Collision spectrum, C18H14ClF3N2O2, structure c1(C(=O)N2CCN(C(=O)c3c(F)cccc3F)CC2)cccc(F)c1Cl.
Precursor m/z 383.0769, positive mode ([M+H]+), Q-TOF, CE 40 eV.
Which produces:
113.020 : 2 <C6H3F2+> | 128.991 : 12 | 141.015 : 43 <C7H3F2O+> | 156.986 : 100
Ion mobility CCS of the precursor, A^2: 183.9
